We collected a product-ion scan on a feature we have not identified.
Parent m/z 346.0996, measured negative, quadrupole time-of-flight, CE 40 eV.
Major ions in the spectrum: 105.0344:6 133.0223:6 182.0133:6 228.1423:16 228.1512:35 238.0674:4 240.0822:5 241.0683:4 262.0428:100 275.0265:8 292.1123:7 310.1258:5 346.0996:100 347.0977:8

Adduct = [M-H]-
Neutral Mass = 347.1070
Precursor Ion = C14H21ClN3O3S-
Neutral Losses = ClH (hydrogen chloride) to 310.1258
Formula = C14H22ClN3O3S
Smiles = CC(C)CNc1ncc(S(=O)(=O)N2CCC(O)CC2)cc1Cl
